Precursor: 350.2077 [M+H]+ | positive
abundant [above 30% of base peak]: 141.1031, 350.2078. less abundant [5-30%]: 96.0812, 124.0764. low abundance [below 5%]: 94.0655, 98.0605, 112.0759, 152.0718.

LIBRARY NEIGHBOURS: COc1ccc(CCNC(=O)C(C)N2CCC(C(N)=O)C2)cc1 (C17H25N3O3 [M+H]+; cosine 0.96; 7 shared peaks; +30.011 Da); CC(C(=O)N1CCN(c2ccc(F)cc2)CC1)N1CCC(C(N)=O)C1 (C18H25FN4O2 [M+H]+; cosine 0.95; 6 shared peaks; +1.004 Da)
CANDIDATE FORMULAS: C18H27N3O4 (+0.8 ppm), C11H24F5N7 (-2.6 ppm), C17H32ClNO4 (-4.5 ppm), C16H24FN7O (-6.3 ppm), C21H29ClFN (+9.1 ppm); 28 CHNOPSFCl formulas within 10 ppm
FORMULA: C18H27N3O4
FRAGMENTS: 141.1031 C7H13N2O+; 124.0764 C7H10NO+; 96.0812 C6H10N+; 94.0655 C6H8N+
GROUPS: amide, methoxy, tertiary amine, benzene ring, pyrrolidine
SMILES: COc1ccc(CCNC(=O)C(C)N2CCC(C(N)=O)C2)cc1OC
INSTRUMENT: Bruker timsTOF Pro 2
COLLISION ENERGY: 20/40/60 eV combined
CCS: 177.3
